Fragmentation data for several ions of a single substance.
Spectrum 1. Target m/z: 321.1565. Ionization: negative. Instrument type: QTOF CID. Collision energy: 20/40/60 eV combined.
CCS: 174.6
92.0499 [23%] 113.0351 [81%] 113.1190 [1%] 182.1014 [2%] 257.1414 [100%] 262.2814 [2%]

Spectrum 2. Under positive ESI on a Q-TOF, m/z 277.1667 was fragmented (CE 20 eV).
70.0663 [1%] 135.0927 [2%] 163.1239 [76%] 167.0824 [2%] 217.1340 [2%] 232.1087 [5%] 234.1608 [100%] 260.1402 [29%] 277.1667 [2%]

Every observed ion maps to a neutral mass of 276.1583 from 321.1565 as [M+HCOO]-, 276.1594 from 277.1667 as [M+H]+.
1. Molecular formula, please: C14H20N4O2
2. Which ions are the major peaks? from the [M+H]+ precursor, 260.1402 C14H18N3O2+, 234.1608 C13H20N3O+, 232.1087 C12H14N3O2+, 163.1239 C10H15N2+
3. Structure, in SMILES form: CC(NC(N)=O)C(=O)N1CCC(Nc2ccccc2)C1
